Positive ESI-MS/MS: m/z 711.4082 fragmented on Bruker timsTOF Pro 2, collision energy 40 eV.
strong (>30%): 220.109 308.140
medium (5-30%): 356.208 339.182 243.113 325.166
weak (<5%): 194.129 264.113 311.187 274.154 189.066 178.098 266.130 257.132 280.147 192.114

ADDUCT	[2M+H]+
FORMULA	C19H25N5O2
PRECURSOR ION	C38H51N10O4+
FRAGMENTS	356.208 C19H26N5O2+; 339.182 C19H23N4O2+; 325.166 C18H21N4O2+; 308.140 C18H18N3O2+; 243.113 C14H15N2O2+; 220.109 C11H14N3O2+; 194.129 C10H16N3O+
SMILES	Cc1cc(CN)cc(NC(=O)C2CCC(=O)N(C)C2c2cnn(C)c2)c1
NAME	N-[3-(aminomethyl)-5-methylphenyl]-1-methyl-2-(1-methyl-1H-pyrazol-4-yl)-6-oxopiperidine-3-carboxamide
